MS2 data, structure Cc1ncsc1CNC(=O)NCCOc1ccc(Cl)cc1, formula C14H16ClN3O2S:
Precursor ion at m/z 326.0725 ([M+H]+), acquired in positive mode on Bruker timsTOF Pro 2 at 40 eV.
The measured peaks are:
100.0223 8 C4H6NS+
102.0382 2
112.0224 17 C5H6NS+
113.0300 12 C5H7NS+
127.0332 13 C5H7N2S+
155.0278 100 C6H7N2OS+
